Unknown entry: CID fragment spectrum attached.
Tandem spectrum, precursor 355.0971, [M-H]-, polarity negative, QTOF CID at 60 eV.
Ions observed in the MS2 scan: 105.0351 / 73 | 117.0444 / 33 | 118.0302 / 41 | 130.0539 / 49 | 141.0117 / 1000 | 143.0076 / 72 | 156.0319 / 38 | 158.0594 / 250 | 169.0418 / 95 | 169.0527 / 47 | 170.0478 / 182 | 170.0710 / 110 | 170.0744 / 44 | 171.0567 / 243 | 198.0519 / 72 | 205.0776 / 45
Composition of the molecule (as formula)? C18H17ClN4O2. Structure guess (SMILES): Cc1ccc(Cl)c(OC(C)C(=O)Nc2ccc(-c3nnc[nH]3)cc2)c1. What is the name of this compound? 2-(2-chloro-5-methylphenoxy)-N-[4-(4H-1,2,4-triazol-3-yl)phenyl]propanamide.
